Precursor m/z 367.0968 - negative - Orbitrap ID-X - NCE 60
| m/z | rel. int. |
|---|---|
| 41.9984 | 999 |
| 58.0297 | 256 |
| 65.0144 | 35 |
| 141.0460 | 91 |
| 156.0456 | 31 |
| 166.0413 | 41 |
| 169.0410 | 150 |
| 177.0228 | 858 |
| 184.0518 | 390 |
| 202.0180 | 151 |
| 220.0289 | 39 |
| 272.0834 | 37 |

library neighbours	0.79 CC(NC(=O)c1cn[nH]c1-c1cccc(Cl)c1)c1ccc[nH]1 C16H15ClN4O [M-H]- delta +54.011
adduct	[M-H]-
formula	C19H17ClN4O2
fragments	184.0518 C10H6N3O-; 177.0228 C9H6ClN2-; 41.9984 CNO-
smiles	NC(=O)CC(NC(=O)c1cn[nH]c1-c1ccccc1Cl)c1ccccc1
